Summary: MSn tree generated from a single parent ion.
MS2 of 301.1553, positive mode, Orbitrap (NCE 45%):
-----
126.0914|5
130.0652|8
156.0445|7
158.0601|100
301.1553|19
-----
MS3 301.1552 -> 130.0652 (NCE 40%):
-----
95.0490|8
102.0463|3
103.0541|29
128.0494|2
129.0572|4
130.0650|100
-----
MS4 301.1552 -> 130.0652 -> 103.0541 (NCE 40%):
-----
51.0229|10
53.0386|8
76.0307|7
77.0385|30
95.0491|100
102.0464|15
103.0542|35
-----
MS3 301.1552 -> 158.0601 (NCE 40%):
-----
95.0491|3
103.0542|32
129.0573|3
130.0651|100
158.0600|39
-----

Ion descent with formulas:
C17H21N2O3+ -(C8H13NO3)-> C9H8N+ -(CHN)-> C8H7+
C17H21N2O3+ -(C7H13NO2)-> C10H8NO+
Q: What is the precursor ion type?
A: [M+H]+
Q: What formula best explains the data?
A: C17H20N2O3
Q: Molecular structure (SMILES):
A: COCC1(O)CCN(C(=O)c2cccc3cnccc23)CC1
